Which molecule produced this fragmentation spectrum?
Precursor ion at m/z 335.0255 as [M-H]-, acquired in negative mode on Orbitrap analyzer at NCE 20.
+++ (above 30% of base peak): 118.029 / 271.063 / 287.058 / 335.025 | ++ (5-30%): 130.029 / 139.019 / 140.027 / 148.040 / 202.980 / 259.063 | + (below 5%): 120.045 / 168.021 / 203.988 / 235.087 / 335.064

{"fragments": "140.027 C7H7ClN-; 130.029 C8H4NO-; 118.029 C7H4NO-", "formula": "C15H13ClN2O3S", "rdbe": "10", "smiles": "c1cccc2onc(CS(=O)(=O)Nc3ccc(C)cc3Cl)c12"}
